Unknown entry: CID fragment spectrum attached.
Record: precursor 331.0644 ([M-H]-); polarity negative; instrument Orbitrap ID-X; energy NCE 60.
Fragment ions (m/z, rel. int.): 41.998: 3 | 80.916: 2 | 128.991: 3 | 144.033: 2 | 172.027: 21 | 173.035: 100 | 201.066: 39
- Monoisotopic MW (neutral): 332.0728
- PRECURSOR_FORMULA: C17H13ClFN2O2-
- Interpreted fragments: 201.066 C11H9N2O2-, 173.035 C9H5N2O2-, 172.027 C9H4N2O2-, 41.998 CNO-
- What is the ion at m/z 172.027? C9H4N2O2-
- Which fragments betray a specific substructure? 41.998 = cyanate
- Assigned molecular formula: C17H14ClFN2O2
- What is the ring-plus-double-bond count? 11
- In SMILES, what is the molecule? c1(Cl)cccc(F)c1C(=O)Nc1ccc2c(c1)CC(=O)N2CC
